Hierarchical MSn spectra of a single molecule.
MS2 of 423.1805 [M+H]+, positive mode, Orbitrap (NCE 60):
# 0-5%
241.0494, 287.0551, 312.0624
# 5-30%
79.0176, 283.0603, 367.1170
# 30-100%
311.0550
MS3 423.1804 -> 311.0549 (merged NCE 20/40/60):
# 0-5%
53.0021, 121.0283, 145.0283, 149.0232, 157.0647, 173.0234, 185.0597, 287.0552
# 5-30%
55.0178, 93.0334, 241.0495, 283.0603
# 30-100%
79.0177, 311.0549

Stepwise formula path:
C25H27O6+ -(C8H16)-> C17H11O6+
Q: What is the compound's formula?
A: C25H26O6
Q: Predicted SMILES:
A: CC(C)=CCc1cc(-c2cc(=O)c3c(O)cc(O)c(CC=C(C)C)c3o2)cc(O)c1O
Q: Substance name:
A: Epimedokoreanin B
